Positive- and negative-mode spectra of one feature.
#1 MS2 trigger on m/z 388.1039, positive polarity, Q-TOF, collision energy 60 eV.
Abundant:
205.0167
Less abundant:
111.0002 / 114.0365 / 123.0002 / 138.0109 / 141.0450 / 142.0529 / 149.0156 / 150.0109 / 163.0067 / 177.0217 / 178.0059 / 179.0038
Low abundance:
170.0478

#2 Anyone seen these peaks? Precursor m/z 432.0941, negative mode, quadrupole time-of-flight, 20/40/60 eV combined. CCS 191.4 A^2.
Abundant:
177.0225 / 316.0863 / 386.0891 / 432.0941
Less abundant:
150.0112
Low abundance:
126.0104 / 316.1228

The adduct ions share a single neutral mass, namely 387.0966 from 388.1039 as [M+H]+, 387.0959 from 432.0941 as [M+HCOO]-.
{"formula": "C17H17ClF3N3O2", "fragments": "from the [M+HCOO]- precursor, 386.0891 C17H16ClF3N3O2-; 316.0863 C16H15ClN3O2-; 177.0225 C9H6ClN2-", "name": "1-[1-(3-chlorophenyl)-1H-pyrazole-4-carbonyl]-4-(trifluoromethyl)azepan-4-ol", "smiles": "O=C(c1cnn(-c2cccc(Cl)c2)c1)N1CCCC(O)(C(F)(F)F)CC1"}
